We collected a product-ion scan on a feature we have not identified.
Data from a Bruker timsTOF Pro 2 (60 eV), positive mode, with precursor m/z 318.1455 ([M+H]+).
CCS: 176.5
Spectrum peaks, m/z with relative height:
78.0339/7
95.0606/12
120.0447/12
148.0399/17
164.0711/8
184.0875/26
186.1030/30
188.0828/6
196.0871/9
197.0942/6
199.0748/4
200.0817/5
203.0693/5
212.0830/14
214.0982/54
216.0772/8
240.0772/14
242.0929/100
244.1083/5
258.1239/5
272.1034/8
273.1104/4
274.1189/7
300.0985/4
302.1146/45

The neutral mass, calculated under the [M+H]+ assumption, is 318.1455 - 1.0073 = 317.1382 Da.
My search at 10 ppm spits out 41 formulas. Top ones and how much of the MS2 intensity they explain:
C16H19N3O4 +2.1 ppm, 92%
C10H20N7O3P +5.4 ppm, 84%
C9H16FN9O3 +7.0 ppm, 86%
Selected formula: C16H19N3O4 (error +2.1 ppm, RDBE 9).
Explained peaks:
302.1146 C15H16N3O4+, loss of CH4
242.0929 C13H12N3O2+, loss of C3H8O2
214.0982 C12H12N3O+, loss of C4H8O3
186.1030 C11H12N3+, loss of C5H8O4
184.0875 C11H10N3+, loss of C5H10O4
Solution: methyl 3-(3,4-dimethoxyphenyl)-5H,6H,7H,8H-[1,2,4]triazolo[4,3-a]pyridine-7-carboxylate (C16H19N3O4), SMILES c1(-c2nnc3n2CCC(C(=O)OC)C3)ccc(OC)c(OC)c1.
